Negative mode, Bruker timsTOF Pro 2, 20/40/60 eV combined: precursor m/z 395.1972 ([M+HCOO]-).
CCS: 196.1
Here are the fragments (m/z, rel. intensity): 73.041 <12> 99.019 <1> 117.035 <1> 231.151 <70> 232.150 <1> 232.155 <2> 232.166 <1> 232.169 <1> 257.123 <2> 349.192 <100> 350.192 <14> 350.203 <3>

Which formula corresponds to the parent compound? C22H26N2O2. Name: N-[({6-methyl-6,7,8,9-tetrahydro-5H-benzo[7]annulen-5-yl}carbamoyl)methyl]-2-phenylacetamide. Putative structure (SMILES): CC1CCCc2ccccc2C1NC(=O)CNC(=O)Cc1ccccc1.
